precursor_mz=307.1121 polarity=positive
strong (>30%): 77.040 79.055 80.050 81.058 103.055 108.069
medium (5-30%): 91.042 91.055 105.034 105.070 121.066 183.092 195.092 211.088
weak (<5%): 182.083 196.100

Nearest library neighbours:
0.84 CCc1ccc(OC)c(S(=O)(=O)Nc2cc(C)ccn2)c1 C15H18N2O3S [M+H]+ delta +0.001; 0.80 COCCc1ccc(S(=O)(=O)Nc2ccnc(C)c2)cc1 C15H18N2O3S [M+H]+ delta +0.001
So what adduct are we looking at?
[M+H]+
Composition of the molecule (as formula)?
C15H18N2O3S
What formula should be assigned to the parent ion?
C15H19N2O3S+
List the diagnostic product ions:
121.066 = methoxybenzyl, 91.055 = benzyl/tropylium, 77.040 = phenyl
Substructures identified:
methoxy, sulfonamide, benzene ring, pyridine
Write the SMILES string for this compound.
CCc1ccc(OC)c(S(=O)(=O)Nc2cccc(C)n2)c1
Name:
5-ethyl-2-methoxy-N-(6-methylpyridin-2-yl)benzene-1-sulfonamide
Instrument:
Bruker timsTOF Pro 2
CE:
60 eV
Collision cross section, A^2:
168.5
